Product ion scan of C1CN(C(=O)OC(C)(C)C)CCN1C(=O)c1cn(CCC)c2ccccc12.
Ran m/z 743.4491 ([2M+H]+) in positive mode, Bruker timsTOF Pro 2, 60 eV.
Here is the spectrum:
Mz <- c(186.092, 316.165, 157.062, 113.071)
intensity <- c(100, 24, 7, 3)
assignment <- c("C12H12NO+", "C17H22N3O3+", "C6H9N2O3+", "C5H9N2O+")
Collision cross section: 291.5
